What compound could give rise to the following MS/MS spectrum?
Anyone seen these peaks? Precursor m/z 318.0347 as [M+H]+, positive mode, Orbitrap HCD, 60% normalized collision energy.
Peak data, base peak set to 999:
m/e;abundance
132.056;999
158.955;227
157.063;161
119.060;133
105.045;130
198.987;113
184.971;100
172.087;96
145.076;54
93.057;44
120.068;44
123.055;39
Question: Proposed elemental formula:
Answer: C13H12BrN5
Question: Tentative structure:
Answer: N#Cc1cc(N2CC(Cn3cc(Br)cn3)C2)ccn1
